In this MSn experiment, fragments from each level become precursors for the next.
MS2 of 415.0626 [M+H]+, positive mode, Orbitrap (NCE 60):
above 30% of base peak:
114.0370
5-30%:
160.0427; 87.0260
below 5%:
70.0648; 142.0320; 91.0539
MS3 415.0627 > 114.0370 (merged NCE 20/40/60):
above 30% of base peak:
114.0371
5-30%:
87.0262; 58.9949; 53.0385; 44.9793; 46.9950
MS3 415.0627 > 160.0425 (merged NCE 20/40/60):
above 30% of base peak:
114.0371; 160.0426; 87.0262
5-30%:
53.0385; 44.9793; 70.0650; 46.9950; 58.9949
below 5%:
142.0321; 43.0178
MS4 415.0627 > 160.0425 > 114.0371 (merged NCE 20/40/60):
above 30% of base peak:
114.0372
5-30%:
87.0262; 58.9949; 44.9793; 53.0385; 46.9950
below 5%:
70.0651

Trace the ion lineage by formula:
C16H19N2O7S2+ -(C11H11NO7S)-> C5H8NS+
C16H19N2O7S2+ -(C10H9NO5S)-> C6H10NO2S+ -(CH2O2)-> C5H8NS+
1. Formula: C16H18N2O7S2
2. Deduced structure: CC1(C)SC2C(NC(=O)C(c3ccccc3)S(=O)(=O)O)C(=O)N2C1C(=O)O
3. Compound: Sulbenicillin
